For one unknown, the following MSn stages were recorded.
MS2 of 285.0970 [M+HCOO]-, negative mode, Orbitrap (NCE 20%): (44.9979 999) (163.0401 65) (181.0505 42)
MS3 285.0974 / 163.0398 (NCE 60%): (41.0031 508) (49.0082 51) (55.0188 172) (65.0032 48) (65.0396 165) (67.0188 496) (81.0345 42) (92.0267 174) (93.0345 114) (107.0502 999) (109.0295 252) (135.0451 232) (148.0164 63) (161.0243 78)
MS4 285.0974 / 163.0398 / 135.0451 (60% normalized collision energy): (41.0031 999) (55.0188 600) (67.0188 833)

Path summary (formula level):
C13H17O7-, minus C4H10O4 gives C9H7O3-, minus CO gives C8H7O2-
Formula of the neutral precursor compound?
C12H16O5
What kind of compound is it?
Carbonyl compounds
NPClassifier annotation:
Terpenoids; Meroterpenoids
Annotation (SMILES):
O1C(C2=CC(=O)C3(C)OC3C2O)C1C(C)(C)O
Library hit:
Acremine I
Reported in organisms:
Acremonium byssoides
